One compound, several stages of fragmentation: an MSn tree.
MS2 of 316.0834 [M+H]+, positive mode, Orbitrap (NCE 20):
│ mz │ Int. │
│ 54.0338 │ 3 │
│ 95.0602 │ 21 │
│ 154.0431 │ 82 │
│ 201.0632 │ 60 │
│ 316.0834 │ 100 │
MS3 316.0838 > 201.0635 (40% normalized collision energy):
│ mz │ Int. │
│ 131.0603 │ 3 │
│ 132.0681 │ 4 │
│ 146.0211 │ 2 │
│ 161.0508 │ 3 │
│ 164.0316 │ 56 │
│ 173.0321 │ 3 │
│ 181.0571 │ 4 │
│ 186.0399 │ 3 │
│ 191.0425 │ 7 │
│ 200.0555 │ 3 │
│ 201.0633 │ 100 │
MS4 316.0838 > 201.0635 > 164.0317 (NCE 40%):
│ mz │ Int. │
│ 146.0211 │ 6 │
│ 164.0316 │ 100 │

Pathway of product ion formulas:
C12H13F3N5S+ -(C3H5N3S)-> C9H8F3N2+ -(FH4N)-> C9H4F2N+
Question: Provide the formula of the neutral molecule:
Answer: C12H12F3N5S
Question: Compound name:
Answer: N-[1-(5-Methyl-1,3,4-thiadiazol-2-yl)azetidin-3-yl]-5-(trifluoromethyl)pyridin-2-amine
Question: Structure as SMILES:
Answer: Cc1nnc(N2CC(Nc3ccc(C(F)(F)F)cn3)C2)s1
